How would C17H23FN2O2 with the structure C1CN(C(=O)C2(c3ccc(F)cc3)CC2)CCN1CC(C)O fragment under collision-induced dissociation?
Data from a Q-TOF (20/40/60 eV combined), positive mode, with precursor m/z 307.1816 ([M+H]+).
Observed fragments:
109.0451 / 23 = C7H6F+
115.0546 / 45 = C9H7+
127.1233 / 8 = C7H15N2+
133.0453 / 23 = C9H6F+
135.0610 / 100 = C9H8F+
163.0560 / 5 = C10H8FO+
264.1397 / 4 = C15H19FNO2+
307.1823 / 66 = C17H24FN2O2+
CCS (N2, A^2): 172.5
